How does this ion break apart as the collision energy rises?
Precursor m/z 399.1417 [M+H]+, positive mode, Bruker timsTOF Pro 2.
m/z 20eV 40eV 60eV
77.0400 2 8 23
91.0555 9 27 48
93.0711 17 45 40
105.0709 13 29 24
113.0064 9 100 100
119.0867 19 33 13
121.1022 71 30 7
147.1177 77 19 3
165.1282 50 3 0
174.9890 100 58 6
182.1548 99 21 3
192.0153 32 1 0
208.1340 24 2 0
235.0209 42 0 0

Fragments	208.1340 C12H18NO2+, 192.0153 C6H10NO2S2+, 182.1548 C11H20NO+, 174.9890 C6H7O2S2+, 165.1282 C11H17O+, 147.1177 C11H15+, 121.1022 C9H13+, 119.0867 C9H11+
Formula	C18H26N2O4S2
Smiles	CS(=O)(=O)c1ccc(CNC(=O)N2CC3(CCC3)C2C2CCOCC2)s1
